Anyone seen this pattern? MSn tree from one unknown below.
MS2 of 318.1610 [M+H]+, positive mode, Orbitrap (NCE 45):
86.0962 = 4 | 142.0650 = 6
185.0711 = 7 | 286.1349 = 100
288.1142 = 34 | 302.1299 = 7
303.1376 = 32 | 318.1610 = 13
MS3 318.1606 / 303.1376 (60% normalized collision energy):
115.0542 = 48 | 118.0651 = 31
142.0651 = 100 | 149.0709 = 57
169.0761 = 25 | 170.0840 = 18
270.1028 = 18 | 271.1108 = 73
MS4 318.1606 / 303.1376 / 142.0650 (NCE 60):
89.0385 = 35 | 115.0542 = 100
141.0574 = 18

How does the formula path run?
C20H20N3O+, minus CH3 gives C19H17N3O+
1. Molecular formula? C20H19N3O
2. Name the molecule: Obatoclax
3. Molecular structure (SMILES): COc1cc(=C2C=c3ccccc3=N2)[nH]c1=Cc1[nH]c(C)cc1C
